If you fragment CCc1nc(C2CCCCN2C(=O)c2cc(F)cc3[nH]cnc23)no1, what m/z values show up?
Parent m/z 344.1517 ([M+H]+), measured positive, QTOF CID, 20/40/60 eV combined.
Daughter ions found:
- Major (over 30%): 135.036, 163.031, 246.104
- Moderate (5 to 30%): 108.025, 344.153
- Minor (up to 5%): 84.082, 181.041
